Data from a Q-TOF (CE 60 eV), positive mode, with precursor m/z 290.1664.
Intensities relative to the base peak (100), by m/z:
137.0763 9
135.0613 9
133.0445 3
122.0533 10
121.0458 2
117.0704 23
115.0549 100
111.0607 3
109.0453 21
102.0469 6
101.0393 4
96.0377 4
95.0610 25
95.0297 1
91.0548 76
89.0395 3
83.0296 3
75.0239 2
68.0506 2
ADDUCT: [M+H-2H2O]+
NEUTRAL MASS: 325.1790
PRECURSOR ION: C19H20N3+
FRAGMENTS: 115.0549 C9H7+, 95.0610 C5H7N2+, 91.0548 C7H7+
DIAGNOSTIC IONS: 91.0548 = benzyl/tropylium
FORMULA: C19H23N3O2
RDBE: 10
GROUPS: amide; benzene ring; piperidine; pyrazole
SMILES: Cc1cc2c(cc1C)C(C(=O)N1CCC(n3cccn3)CC1)CO2
NAME: 1-(5,6-dimethyl-2,3-dihydro-1-benzofuran-3-carbonyl)-4-(1H-pyrazol-1-yl)piperidine
